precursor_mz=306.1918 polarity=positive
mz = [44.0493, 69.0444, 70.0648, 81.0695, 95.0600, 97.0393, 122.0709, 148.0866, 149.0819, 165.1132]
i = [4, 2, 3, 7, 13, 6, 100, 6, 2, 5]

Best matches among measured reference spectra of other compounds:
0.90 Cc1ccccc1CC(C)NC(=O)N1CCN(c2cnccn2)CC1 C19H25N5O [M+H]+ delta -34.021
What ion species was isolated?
[M+H]+
Formula:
C15H23N5O2
Q: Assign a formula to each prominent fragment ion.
165.1132 C8H13N4+, 148.0866 C8H10N3+, 122.0709 C6H8N3+, 97.0393 C4H5N2O+, 95.0600 C5H7N2+, 81.0695 C6H9+, 70.0648 C4H8N+, 44.0493 C2H6N+
Proposed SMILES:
O=C(NC1CCC(O)CC1)N1CCN(c2cnccn2)CC1
MS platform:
Orbitrap ID-X
Collision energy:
NCE 60%
